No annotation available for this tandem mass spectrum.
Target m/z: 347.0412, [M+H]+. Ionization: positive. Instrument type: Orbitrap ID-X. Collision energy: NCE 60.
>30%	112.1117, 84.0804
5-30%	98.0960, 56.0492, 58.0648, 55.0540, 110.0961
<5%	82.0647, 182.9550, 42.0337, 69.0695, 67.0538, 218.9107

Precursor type [M+H]+; M(neutral) = 347.0412 - 1.0073 = 346.0339 Da.
The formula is C13H19BrN2O2S (-3.3 ppm, RDBE 5).
Here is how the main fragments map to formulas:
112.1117 C7H14N+, loss of C6H6BrNO2S
110.0961 C7H12N+, loss of C6H8BrNO2S
98.0960 C6H12N+, loss of C7H8BrNO2S
84.0804 C5H10N+, loss of C8H10BrNO2S
58.0648 C3H8N+, loss of C10H12BrNO2S
56.0492 C3H6N+, loss of C10H14BrNO2S
55.0540 C4H7+, loss of C9H13BrN2O2S
With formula C13H19BrN2O2S, the structure that explains the spectrum is CCN1CCCC1CNS(=O)(=O)c1ccc(Br)cc1.
Isomers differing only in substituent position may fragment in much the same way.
